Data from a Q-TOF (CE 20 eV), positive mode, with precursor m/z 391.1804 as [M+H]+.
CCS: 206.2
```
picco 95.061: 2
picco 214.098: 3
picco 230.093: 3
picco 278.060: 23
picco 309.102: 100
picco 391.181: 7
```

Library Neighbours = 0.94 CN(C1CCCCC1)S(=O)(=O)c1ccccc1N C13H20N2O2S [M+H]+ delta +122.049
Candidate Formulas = C19H26N4O3S (+1.4 ppm), C14H27ClN8OS (+3.6 ppm), C15H28F2O9 (+7.6 ppm), C12H27FN4O9 (-7.9 ppm); 104 CHNOPSFCl formulas within 10 ppm
Formula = C19H26N4O3S
Fragments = 309.102 C13H17N4O3S+, 278.060 C12H12N3O3S+
Smiles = Cc1cnn(CC(=O)Nc2ccc(S(=O)(=O)N(C)C3CCCCC3)cc2)c1
